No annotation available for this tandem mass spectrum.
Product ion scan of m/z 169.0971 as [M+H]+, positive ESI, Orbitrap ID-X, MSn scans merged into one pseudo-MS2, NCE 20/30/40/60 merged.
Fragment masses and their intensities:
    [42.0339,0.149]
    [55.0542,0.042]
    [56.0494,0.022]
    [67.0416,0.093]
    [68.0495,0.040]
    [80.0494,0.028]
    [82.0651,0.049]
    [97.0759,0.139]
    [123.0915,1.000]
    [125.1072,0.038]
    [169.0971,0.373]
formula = C8H12N2O2
smiles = Cc1n[nH]c(C)c1C(C)C(=O)O
